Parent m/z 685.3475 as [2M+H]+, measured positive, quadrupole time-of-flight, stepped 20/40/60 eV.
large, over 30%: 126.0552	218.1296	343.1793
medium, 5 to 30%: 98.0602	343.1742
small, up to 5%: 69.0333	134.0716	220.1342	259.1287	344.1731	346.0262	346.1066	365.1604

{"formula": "C18H22N4O3", "fragments": "218.1296 C12H16N3O+, 126.0552 C6H8NO2+, 98.0602 C5H8NO+, 69.0333 C4H5O+", "smiles": "CC(C)(C)c1nc(-c2ccc(NC(=O)CNC(=O)C3CC3)cc2)no1"}
